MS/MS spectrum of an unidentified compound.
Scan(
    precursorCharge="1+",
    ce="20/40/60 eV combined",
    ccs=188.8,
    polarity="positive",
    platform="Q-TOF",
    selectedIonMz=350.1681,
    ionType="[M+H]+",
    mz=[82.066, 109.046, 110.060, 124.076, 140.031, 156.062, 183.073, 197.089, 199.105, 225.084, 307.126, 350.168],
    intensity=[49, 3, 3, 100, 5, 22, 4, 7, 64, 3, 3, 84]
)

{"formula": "C18H21F2N3O2", "groups": "amide, aniline nitrogen, benzene ring, piperazine, aryl fluoride", "smiles": "Cc1noc(C)c1C(C)C(=O)N1CCN(c2cc(F)ccc2F)CC1"}
